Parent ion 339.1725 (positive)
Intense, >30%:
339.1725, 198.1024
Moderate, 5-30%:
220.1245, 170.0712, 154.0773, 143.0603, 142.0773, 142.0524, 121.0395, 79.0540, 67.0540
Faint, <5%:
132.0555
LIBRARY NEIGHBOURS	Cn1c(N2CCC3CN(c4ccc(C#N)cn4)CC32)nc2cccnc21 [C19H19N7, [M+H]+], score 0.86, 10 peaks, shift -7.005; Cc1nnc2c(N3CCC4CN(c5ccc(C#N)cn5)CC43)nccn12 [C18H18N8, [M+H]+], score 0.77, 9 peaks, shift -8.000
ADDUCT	[M+H]+
NEUTRAL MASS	338.1655
FORMULA	C18H19FN6
PRECURSOR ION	C18H20FN6+
FRAGMENTS	220.1245 C12H15FN3+, 198.1024 C12H12N3+, 170.0712 C10H8N3+, 154.0773 C7H9FN3+, 143.0603 C9H7N2+, 142.0773 C6H9FN3+, 79.0540 C6H7+, 67.0540 C5H7+
GROUPS	nitrile, pyridine, pyrrolidine, pyrimidine, aryl fluoride
SMILES	CCc1ncnc(N2CCC3CN(c4ccc(C#N)cn4)CC32)c1F
NAME	6-[1-(6-ethyl-5-fluoropyrimidin-4-yl)-octahydropyrrolo[3,4-b]pyrrol-5-yl]pyridine-3-carbonitrile
INSTRUMENT	Orbitrap ID-X, MSn scans merged into one pseudo-MS2
COLLISION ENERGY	stepped or merged NCE 20/40/45/60
